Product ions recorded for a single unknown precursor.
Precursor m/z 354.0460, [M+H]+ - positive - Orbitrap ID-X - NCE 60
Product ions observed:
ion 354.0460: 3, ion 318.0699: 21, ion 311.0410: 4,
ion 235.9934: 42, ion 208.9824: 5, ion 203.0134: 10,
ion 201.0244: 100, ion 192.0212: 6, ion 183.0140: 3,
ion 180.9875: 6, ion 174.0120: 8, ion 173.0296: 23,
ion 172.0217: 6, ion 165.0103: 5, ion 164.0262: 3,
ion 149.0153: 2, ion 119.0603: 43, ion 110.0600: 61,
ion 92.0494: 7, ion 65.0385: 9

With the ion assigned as [M+H]+, the free molecule has mass 354.0460 - 1.0073 = 353.0387.
Within 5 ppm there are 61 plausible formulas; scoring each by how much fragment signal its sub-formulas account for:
C10H8ClN9O4 -0.2 ppm, 97%
C8H10ClF2N9OS +0.5 ppm, 100%
C18H12ClN3OS -0.7 ppm, 100%
Tied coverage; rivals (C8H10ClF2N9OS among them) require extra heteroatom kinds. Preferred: C18H12ClN3OS, -0.7 ppm, RDBE 14.
Diagnostic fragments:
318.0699 C18H12N3OS+, loss of hydrogen chloride (ClH)
92.0494 C6H6N+, loss of C12H7ClN2OS
Observed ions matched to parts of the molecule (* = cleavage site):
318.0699 *c1ccccc1-c1csc2nc(-c3cc(C)ccn3)[nH]c(=O)c12
92.0494 *c1cc(C)ccn1
In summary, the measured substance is Cc1ccnc(-c2nc3scc(-c4ccccc4Cl)c3c(=O)[nH]2)c1, of composition C18H12ClN3OS.
